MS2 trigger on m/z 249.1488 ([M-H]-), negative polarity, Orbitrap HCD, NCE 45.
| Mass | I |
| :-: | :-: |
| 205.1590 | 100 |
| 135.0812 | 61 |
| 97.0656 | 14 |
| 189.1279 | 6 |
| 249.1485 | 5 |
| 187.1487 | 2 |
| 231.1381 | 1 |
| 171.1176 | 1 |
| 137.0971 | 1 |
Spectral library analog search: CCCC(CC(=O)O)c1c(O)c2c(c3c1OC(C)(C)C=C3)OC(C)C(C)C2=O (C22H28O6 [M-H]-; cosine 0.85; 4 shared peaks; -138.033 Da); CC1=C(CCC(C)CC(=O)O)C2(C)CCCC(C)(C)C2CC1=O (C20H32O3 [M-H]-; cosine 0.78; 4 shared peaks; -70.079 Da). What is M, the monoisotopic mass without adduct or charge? 250.1569. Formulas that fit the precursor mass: C10H23ClN4O (+0.1 ppm), C9H23N4O2P (+0.9 ppm), C13H24F2S (-2.4 ppm), C8H19FN6O2 (+2.9 ppm), C15H22O3 (-3.3 ppm). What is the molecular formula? C15H22O3. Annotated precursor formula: C15H21O3-. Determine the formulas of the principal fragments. 205.1590 C14H21O-; 135.0812 C9H11O-; 97.0656 C6H9O-. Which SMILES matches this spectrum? C=C(C(=O)O)C1CCC2(C)CCCC(=C)C2C1O.
